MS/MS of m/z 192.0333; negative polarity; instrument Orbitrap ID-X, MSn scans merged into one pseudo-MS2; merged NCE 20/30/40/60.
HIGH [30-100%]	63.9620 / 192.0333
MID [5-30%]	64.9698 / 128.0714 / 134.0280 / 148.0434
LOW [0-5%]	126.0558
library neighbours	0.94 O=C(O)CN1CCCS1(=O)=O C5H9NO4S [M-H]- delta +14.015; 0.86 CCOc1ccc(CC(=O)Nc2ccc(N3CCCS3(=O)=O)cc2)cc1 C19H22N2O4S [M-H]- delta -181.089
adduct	[M-H]-
formula	C6H11NO4S
fragments	148.0434 C5H10NO2S-, 64.9698 HO2S-, 63.9620 O2S-
groups	carboxylic acid; sulfonamide
smiles	O=C(O)CN1CCCCS1(=O)=O
